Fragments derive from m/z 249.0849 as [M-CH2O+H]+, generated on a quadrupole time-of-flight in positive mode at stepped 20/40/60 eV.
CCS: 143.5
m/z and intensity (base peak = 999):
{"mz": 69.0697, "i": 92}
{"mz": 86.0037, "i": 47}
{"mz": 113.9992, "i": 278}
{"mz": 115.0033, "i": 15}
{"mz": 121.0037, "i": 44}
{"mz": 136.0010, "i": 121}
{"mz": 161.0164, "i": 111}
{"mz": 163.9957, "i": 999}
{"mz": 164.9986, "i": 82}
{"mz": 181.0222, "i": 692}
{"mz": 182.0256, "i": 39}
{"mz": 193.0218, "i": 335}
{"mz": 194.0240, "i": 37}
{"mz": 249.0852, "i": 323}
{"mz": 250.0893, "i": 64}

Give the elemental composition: C11H13F3N2O3
Proposed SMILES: O=C(NCC1(CCO)CC1)c1ncoc1C(F)(F)F
